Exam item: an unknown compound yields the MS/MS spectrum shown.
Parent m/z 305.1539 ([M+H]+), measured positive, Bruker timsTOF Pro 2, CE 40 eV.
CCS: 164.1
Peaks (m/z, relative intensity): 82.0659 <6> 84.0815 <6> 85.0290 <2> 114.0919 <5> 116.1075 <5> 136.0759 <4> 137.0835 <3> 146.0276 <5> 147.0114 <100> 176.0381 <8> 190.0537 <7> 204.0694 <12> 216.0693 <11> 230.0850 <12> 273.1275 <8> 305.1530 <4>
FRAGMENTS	273.1275 C12H21N2O3S+, 230.0850 C10H16NO3S+, 216.0693 C9H14NO3S+, 204.0694 C8H14NO3S+, 190.0537 C7H12NO3S+, 176.0381 C6H10NO3S+, 147.0114 C5H7O3S+, 82.0659 C5H8N+
NEUTRAL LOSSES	CH4O (methanol) to 273.1275
FORMULA	C13H24N2O4S
SMILES	COCCN1CCCN(C(=O)C2(S(C)(=O)=O)CC2)CC1
